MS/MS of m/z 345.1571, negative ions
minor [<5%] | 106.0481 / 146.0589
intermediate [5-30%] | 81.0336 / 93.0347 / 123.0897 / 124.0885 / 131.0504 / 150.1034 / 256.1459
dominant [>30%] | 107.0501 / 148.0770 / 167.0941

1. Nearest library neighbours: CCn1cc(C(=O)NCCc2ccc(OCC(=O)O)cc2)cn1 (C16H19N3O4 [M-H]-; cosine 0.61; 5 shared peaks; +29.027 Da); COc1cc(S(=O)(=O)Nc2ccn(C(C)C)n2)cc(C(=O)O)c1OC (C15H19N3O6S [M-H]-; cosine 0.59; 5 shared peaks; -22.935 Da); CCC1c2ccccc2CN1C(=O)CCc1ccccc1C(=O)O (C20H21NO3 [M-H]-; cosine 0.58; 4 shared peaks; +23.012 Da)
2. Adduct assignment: [M+HCOO]-
3. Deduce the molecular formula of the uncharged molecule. C16H20N4O2
4. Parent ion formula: C17H21N4O4-
5. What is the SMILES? CCCn1cc(NC(=O)NC2COc3ccccc3C2)cn1
6. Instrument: Bruker timsTOF Pro 2
7. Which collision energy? 40 eV
8. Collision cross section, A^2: 190.9
